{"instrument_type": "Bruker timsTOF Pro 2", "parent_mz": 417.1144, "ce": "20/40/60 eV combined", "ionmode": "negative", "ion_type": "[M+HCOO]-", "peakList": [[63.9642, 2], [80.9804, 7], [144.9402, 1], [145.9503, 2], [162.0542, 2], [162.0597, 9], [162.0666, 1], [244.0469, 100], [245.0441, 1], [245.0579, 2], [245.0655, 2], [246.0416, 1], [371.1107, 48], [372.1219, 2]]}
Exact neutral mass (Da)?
372.1177
Precursor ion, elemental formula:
C17H25N2O6S2-
Base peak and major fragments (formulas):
371.1107 C16H23N2O4S2-, 244.0469 C10H14NO2S2-, 162.0597 C6H12NO2S-, 80.9804 C4HS-
Neutral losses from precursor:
CH2O2 (formic acid from the adduct) to 371.1107
Give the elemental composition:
C16H24N2O4S2
Annotated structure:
CC1CCN(S(=O)(=O)c2ccc(C(=O)NCC3(C)COC3)s2)CC1
